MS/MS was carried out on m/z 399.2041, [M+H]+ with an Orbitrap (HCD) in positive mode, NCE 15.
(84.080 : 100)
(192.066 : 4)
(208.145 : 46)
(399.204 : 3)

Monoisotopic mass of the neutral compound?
398.1954
Formula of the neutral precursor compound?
C21H26N4O4
Functional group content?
amide; methoxy; benzene ring; piperidine
Canonical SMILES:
COc1cccc(C(=O)NCC(=O)N2CCCCC2c2nnc(C3CCC3)o2)c1
